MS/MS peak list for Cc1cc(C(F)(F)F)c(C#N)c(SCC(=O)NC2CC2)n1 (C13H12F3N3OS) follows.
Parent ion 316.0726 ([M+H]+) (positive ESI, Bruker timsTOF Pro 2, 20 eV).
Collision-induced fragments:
Weak [below 5%]: 233.0160 | Medium [5-30%]: 261.0115 316.0727 [C13H13F3N3OS+] | Strong [above 30% of base peak]: 231.0211 [C9H6F3N2S+] 259.0156 [C10H6F3N2OS+]
CCS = 168.2
